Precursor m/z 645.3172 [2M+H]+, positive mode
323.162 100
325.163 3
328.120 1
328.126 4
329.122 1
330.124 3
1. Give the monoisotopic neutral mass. 322.1542
2. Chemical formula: C17H18N6O
3. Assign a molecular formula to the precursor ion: C34H37N12O2+
4. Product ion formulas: 323.162 C17H19N6O+
5. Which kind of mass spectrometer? Bruker timsTOF Pro 2
6. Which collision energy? 20 eV
7. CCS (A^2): 246.3
